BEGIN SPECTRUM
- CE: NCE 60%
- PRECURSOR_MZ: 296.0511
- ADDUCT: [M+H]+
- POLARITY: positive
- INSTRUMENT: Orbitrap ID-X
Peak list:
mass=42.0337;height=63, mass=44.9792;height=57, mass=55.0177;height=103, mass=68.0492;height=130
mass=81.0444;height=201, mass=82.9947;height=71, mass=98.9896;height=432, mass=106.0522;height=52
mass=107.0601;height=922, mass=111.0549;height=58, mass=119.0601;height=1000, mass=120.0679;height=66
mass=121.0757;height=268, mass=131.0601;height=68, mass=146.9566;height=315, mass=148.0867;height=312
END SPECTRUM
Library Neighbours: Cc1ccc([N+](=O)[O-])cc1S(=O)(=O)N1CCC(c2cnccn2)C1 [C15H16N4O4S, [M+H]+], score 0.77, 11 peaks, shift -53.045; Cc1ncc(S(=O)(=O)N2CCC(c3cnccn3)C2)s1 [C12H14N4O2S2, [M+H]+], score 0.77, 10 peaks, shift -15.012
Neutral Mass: 295.0449
Candidate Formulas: C14H14ClNO2S (+1.5 ppm), C10H15FNO4PS (-1.8 ppm), C6H9F4N3O6 (+3.6 ppm), C12H13N3O2S2 (-3.7 ppm), C8H10FN3O8 (-4.6 ppm); 28 CHNOPSFCl formulas within 5 ppm
Formula: C12H13N3O2S2
Smiles: O=S(=O)(c1cccs1)N1CCC(c2cnccn2)C1
